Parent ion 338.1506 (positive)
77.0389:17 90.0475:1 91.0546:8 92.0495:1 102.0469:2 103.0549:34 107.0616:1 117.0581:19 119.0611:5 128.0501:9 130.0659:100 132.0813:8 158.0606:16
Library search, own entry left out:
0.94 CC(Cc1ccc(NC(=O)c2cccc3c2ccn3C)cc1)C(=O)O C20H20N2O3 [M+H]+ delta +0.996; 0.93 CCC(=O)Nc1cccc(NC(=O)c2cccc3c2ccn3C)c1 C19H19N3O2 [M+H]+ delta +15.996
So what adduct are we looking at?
[M+H]+
Formula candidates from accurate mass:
C12H19N9OS (0.0 ppm), C12H24F4NO3P (+1.0 ppm), C19H19N3O3 (+2.0 ppm), C17H18F3N3O (+9.3 ppm); 49 CHNOPSFCl formulas within 10 ppm
What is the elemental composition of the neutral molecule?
C19H19N3O3
Which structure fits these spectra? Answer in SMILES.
COCC(=O)Nc1ccc(NC(=O)c2cccc3c2ccn3C)cc1
Compound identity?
N-[4-(2-methoxyacetamido)phenyl]-1-methyl-1H-indole-4-carboxamide
MS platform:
Bruker timsTOF Pro 2
Which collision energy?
60 eV
Collision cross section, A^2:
188.3
